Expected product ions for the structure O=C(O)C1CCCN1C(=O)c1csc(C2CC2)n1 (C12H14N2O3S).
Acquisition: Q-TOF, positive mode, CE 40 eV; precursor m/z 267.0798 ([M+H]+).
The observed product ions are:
[80.050, 3]; [97.011, 12]; [124.022, 23]; [152.017, 100]; [170.027, 2]
Collision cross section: 156.8
